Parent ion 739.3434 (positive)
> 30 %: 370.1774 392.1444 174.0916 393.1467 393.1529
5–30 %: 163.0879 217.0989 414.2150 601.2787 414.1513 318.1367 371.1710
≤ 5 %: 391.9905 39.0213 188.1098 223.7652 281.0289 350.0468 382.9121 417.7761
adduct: [2M+H]+
neutral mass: 369.1689
formula: C20H23N3O4
groups: methoxy; urea; benzene ring; indole
smiles: COCOc1ccc(NC(=O)NCCc2c[nH]c3ccc(OC)cc23)cc1
instrument: Bruker timsTOF Pro 2
collision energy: stepped 20/40/60 eV
ccs: 257.9
